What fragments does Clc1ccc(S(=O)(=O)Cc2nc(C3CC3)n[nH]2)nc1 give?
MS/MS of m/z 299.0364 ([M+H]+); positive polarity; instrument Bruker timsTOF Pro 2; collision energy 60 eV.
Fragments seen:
68.049:6 94.066:7 95.048:13 111.995:84[C5H3ClN+] 122.072:9[C6H8N3+] 123.080:100 131.967:11[C4H3ClNS+] 159.963:8[C5H3ClNOS+]
CCS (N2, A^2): 165.1
